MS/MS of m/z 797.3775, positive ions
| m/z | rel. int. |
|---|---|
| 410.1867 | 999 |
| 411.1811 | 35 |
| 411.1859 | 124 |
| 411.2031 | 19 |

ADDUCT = [2M+Na]+
NEUTRAL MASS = 387.1947
FORMULA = C24H25N3O2
PRECURSOR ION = C48H50N6NaO4+
INSTRUMENT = Bruker timsTOF Pro 2
COLLISION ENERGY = 20 eV
CCS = 285.8
